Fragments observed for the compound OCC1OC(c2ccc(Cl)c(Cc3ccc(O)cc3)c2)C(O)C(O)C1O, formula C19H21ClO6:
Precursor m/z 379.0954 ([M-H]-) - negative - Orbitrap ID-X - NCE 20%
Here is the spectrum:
m/z 247.0524 <4> [C14H12ClO2-]  259.0518 <9> [C15H12ClO2-]  287.0469 <5> [C16H12ClO3-]  289.0626 <61> [C16H14ClO3-]  301.0624 <60> [C17H14ClO3-]  310.9767 <6>  319.0732 <13> [C17H16ClO4-]  325.0627 <7> [C19H14ClO3-]  343.0728 <4> [C19H16ClO4-]  361.0836 <18> [C19H18ClO5-]  379.0943 <100> [C19H20ClO6-]
